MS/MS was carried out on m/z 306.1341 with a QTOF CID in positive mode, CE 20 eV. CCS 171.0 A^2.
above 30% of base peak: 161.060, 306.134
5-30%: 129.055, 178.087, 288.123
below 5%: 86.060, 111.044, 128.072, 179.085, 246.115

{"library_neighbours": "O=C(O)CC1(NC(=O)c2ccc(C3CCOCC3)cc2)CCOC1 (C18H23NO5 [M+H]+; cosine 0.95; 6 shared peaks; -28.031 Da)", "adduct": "[M+H]+", "candidate_formulas": "C16H19NO5 (+1.6 ppm), C9H16F5N5O (-2.2 ppm), C14H16FN5O2 (-6.5 ppm), C14H18F3NO3 (+9.7 ppm); 30 CHNOPSFCl formulas within 10 ppm", "formula": "C16H19NO5", "fragments": "288.123 C16H18NO4+, 246.115 C14H16NO3+, 178.087 C10H12NO2+, 161.060 C10H9O2+, 129.055 C6H9O3+", "rdbe": "8", "groups": "carboxylic acid; amide; benzene ring", "smiles": "O=C(O)CC1(NC(=O)c2ccc3c(c2)CCOC3)CCOC1"}
